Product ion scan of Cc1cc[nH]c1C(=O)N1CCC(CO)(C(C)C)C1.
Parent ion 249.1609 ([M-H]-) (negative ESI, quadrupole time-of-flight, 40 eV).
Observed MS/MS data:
123.0565 999
80.0510 324
105.0463 300
219.1511 298
249.1618 60
135.0551 39
149.0703 22
247.1462 21
Ion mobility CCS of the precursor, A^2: 160.3
